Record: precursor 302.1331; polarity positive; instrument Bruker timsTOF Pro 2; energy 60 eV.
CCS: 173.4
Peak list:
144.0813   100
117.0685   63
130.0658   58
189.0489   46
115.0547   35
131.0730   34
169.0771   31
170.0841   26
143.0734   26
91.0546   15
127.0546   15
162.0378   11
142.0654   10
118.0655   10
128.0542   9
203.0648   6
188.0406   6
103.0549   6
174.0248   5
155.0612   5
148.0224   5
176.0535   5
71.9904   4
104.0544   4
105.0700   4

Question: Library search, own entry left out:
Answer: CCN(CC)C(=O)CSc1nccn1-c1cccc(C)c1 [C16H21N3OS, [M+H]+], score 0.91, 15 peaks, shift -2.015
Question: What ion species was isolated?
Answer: [M+H]+
Question: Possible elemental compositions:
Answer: C12H22ClF2NO3 (+0.7 ppm), C11H14F3N7 (-1.5 ppm), C16H19N3OS (+3.1 ppm), C13H15N7O2 (-9.6 ppm); 31 CHNOPSFCl formulas within 10 ppm
Question: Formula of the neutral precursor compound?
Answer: C16H19N3OS
Question: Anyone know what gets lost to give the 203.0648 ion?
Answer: C5H9NO
Question: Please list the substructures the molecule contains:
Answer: amide; thioether; benzene ring; pyrrolidine; imidazole
Question: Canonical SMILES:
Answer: Cc1cccc(-n2ccnc2SCC(=O)N2CCCC2)c1
